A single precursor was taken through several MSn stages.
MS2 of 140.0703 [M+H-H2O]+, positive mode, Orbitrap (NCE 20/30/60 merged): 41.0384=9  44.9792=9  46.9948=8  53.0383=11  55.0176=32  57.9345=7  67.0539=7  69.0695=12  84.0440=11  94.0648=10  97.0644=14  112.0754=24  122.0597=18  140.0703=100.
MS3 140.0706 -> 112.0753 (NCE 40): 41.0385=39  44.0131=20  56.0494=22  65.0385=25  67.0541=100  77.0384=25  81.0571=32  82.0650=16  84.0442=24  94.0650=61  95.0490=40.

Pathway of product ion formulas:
C7H10NO2+ -(CO)-> C6H10NO+
What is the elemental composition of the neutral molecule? C7H11NO3
Proposed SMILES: OC(=O)CCC1CCC(=O)N1
